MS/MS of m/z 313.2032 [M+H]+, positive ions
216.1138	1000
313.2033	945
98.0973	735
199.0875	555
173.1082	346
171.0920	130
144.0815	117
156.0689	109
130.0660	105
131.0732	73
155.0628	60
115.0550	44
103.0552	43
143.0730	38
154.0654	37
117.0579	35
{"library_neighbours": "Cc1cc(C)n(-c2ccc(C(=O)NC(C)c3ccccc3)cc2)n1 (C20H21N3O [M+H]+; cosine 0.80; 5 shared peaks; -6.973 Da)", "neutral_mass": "312.1950", "formula": "C18H24N4O", "fragments": "216.1138 C12H14N3O+; 199.0875 C12H11N2O+; 173.1082 C11H13N2+; 171.0920 C11H11N2+; 98.0973 C6H12N+", "rdbe": "9", "smiles": "Cc1ccc(C(=O)NC2(C)CCNCC2)cc1-c1cnn(C)c1", "instrument": "Bruker timsTOF Pro 2", "collision_energy": "stepped 20/40/60 eV", "ccs": "187.5"}
